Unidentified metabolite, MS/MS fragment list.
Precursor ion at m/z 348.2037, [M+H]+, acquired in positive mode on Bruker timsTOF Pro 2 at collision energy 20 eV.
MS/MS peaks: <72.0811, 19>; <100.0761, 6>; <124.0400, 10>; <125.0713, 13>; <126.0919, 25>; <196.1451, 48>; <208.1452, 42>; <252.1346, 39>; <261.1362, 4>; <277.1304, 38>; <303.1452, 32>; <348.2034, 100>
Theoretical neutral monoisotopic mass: 347.1957. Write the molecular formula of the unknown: C17H25N5O3. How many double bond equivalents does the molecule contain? 8. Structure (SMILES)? CCN1CCOC(CNC(=O)c2c(C)noc2C)C1c1ccnn1C.
